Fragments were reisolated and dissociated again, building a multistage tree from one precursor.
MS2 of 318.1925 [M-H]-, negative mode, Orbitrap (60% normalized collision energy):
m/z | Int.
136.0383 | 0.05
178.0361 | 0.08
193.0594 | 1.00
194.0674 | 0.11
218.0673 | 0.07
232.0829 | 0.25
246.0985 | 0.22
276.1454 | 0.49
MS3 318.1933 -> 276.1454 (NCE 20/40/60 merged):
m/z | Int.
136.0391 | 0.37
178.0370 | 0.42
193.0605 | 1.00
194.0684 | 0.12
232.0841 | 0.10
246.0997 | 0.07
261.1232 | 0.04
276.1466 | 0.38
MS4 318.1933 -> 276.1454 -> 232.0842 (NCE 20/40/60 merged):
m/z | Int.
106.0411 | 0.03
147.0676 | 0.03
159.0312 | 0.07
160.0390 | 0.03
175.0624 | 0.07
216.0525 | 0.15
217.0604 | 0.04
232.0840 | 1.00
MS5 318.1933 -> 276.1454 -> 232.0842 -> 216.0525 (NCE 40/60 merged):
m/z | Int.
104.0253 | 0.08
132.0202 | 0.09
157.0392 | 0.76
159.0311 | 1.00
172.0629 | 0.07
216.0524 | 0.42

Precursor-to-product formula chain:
C16H24N5O2- -(C3H6)-> C13H18N5O2- -(C3H8)-> C10H10N5O2- -(CH4)-> C9H6N5O2-
{"formula": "C16H25N5O2", "smiles": "CC(C)n1c(NC2CCCCC2)nc2c1c(=O)n(C)c(=O)n2C"}
